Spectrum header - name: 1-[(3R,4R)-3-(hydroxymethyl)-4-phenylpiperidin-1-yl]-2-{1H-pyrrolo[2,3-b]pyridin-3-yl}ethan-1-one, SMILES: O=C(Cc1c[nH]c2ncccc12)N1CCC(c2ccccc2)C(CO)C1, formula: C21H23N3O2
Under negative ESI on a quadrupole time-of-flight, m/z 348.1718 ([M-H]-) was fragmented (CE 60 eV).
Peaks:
129.0461|1.000 "C8H5N2-"
131.0620|0.310 "C8H7N2-"
130.0544|0.153 "C8H6N2-"
117.0456|0.118 "C7H5N2-"
144.0556|0.078 "C8H6N3-"
133.0644|0.068 "C9H9O-"
157.0411|0.063 "C9H5N2O-"
147.0588|0.028
158.0967|0.024 "C11H12N-"
318.1585|0.021
Collision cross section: 180.3
